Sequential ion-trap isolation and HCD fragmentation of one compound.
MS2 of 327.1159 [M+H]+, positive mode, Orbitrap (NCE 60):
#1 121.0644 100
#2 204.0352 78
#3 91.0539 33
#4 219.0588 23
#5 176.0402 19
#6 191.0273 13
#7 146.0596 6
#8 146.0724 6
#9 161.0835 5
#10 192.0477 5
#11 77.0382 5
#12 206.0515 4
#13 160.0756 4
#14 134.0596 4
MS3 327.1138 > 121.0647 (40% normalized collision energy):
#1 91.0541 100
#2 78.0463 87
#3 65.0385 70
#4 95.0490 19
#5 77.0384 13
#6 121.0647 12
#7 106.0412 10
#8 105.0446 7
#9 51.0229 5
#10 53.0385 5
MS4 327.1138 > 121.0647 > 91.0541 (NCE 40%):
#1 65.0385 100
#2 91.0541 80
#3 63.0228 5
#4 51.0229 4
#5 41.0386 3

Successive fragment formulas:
C18H19N2O2S+ -(C10H10N2OS)-> C8H9O+ -(CH2O)-> C7H7+
- Empirical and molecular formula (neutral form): C18H18N2O2S
- Translate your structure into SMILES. COc1ccc(Nc2nc(Cc3cccc(OC)c3)cs2)cc1
